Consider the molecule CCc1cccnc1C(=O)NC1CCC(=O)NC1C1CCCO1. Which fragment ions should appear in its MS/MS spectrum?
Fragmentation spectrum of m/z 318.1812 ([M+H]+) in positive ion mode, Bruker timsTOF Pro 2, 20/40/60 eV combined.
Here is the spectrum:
   Ion m/z  Rel. Int.
   71.0503         29
   77.0395         82
   78.0346        131
   79.0551         65
   80.0505         28
   83.0499         24
   84.0453         94
   85.0657         75
   98.0607         74
  106.0657        939
  123.0811         70
  126.0921         21
  133.0765         45
  134.0607        142
  150.0921         37
  151.0852        165
  168.1025        194
  300.1715        999
  318.1818        488
